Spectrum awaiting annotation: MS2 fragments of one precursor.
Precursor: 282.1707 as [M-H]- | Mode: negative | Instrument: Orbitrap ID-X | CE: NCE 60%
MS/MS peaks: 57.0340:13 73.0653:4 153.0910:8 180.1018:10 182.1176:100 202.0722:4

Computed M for [M-H]-: 282.1707 + 1.0073 = 283.1780
Candidate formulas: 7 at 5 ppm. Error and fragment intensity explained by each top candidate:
C15H25NO4 -1.3 ppm, 97%
C8H25N7O2S -3.8 ppm, 97%
C8H22FN7O3 +4.1 ppm, 97%
Equal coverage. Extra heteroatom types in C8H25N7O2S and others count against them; C15H25NO4 stands (-1.3 ppm, RDBE 4).
What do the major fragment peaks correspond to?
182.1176 C10H16NO2-, loss of C5H8O2 (Boc group as isobutene + CO2)
180.1018 C10H14NO2-, loss of C5H10O2
153.0910 C9H13O2-, loss of C6H11NO2
73.0653 C4H9O-, loss of C11H15NO3
57.0340 C3H5O-, loss of C12H19NO3
Pieces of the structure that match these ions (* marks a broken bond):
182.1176 *N1CC2(CCC(CC(=O)O)CC2)C1
180.1018 *N1CC2(CCC(CC(=O)O)CC2)C1
73.0653 *OC(C)(C)C
The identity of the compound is C1N(C(=O)OC(C)(C)C)CC12CCC(CC(=O)O)CC2, formula C15H25NO4.
